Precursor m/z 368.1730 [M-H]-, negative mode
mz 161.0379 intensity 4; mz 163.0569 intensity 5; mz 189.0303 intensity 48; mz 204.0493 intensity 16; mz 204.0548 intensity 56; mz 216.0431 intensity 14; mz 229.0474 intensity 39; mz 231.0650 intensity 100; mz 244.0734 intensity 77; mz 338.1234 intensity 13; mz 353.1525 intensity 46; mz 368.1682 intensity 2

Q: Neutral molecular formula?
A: C19H23N5O3
Q: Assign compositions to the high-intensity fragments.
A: 353.1525 C18H19N5O3-, 244.0734 C12H10N3O3-, 189.0303 C9H5N2O3-
Q: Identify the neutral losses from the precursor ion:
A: CH3 (a methyl radical) to 353.1525
Q: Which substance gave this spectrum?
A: 2-{[4-(1H-imidazol-2-yl)piperidin-1-yl]methyl}-6,7-dimethoxy-3,4-dihydroquinazolin-4-one
Q: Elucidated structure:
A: COc1cc2nc(CN3CCC(c4ncc[nH]4)CC3)[nH]c(=O)c2cc1OC
Q: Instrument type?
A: Bruker timsTOF Pro 2
Q: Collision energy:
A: 40 eV
Q: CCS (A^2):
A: 191.7
